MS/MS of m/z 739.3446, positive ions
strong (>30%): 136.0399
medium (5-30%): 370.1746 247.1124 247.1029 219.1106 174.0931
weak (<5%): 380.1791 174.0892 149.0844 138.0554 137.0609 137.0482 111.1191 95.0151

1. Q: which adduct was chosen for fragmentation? [2M+H]+
2. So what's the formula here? C20H23N3O4
3. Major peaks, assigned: 370.1746 C20H24N3O4+; 174.0931 C11H12NO+; 138.0554 C7H8NO2+; 136.0399 C7H6NO2+
4. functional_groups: amide, methoxy, benzene ring, pyridine, piperidine
5. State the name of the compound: N-(2-methoxyphenyl)-1-(6-methoxypyridine-3-carbonyl)piperidine-4-carboxamide
6. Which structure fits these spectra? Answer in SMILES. n1cc(C(=O)N2CCC(C(=O)Nc3ccccc3OC)CC2)ccc1OC
7. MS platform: Bruker timsTOF Pro 2
8. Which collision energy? 60 eV
9. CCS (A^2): 274.4
